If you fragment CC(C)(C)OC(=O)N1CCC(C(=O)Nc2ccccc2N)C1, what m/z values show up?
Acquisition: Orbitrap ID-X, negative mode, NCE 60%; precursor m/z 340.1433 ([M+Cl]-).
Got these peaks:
[
m/z:41.9980; i:74
m/z:107.0607; i:100
m/z:204.1127; i:72
]
